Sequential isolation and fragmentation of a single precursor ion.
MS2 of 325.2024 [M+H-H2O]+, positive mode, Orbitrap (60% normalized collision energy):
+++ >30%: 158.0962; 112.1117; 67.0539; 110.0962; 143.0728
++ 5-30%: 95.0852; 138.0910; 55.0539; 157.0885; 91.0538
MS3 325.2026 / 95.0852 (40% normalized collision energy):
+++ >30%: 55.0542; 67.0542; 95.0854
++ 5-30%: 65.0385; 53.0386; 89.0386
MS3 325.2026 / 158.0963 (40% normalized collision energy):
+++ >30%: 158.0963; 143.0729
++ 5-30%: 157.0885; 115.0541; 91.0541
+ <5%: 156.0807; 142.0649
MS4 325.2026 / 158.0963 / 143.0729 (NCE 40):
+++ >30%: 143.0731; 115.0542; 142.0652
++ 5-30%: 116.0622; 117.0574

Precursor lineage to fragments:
C19H25N4O+, minus C12H14N4O gives C7H11+
formula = C19H26N4O2
smiles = C1(C(C)(C)O)CCCN1C(=O)Cc1nnn(-c2ccc(C)cc2)c1C
